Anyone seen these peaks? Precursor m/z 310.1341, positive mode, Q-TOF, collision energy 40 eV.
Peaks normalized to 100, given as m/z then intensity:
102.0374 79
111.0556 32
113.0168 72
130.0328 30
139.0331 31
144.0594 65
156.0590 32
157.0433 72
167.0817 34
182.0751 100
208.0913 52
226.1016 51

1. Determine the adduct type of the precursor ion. [M+H]+
2. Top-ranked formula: C13H19N5O2S
3. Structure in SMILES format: Cc1noc(C2CCC(CNc3nc(C(C)C)ns3)O2)n1
